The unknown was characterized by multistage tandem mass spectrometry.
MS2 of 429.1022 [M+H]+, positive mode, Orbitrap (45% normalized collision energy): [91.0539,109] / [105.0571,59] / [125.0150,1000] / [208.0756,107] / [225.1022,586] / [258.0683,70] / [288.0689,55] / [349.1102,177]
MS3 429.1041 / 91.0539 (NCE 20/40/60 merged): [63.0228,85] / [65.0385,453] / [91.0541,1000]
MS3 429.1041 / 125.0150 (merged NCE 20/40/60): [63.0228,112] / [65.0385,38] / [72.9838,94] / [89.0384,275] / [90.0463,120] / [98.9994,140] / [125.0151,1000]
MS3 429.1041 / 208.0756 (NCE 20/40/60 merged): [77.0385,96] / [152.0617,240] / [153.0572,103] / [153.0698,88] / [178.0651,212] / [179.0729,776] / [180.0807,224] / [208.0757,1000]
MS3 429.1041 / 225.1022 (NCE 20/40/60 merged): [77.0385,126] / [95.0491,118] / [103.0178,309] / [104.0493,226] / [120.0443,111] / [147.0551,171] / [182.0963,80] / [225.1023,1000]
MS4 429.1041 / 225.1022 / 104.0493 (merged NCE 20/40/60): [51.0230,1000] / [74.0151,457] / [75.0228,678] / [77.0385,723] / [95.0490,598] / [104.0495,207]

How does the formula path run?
C22H22ClN2O3S+, minus C15H15ClN2O3S gives C7H7+
C22H22ClN2O3S+, minus C15H16N2O3S gives C7H6Cl+
C22H22ClN2O3S+, minus C8H12ClNO2S gives C14H10NO+
C22H22ClN2O3S+, minus C8H9ClO2S gives C14H13N2O+, minus C7H7NO gives C7H6N+
Based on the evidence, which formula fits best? C22H21ClN2O3S
Enter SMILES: CS(=O)(=O)N(Cc1ccc(C(=O)NCc2ccccc2Cl)cc1)c1ccccc1
Putative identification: N-(2-chlorobenzyl)-4-{[(methylsulfonyl)anilino]methyl}benzamide
